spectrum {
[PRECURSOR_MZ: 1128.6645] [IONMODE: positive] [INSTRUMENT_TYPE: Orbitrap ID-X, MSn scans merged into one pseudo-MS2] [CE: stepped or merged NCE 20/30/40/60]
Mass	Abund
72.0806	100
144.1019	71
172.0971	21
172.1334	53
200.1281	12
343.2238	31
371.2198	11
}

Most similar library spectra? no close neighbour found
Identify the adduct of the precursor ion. [M+NH4]+
Neutral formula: C54H90N6O18
Assigned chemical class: Depsipeptides
Propose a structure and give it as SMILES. CC1OC(=O)C(C(C)C)NC(=O)C(C(C)C)OC(=O)C(C(C)C)NC(=O)C(C)OC(=O)C(C(C)C)NC(=O)C(C(C)C)OC(=O)C(C(C)C)NC(=O)C(C)OC(=O)C(C(C)C)NC(=O)C(C(C)C)OC(=O)C(C(C)C)NC1=O
Name: valinomycin
Genus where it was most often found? Streptomyces
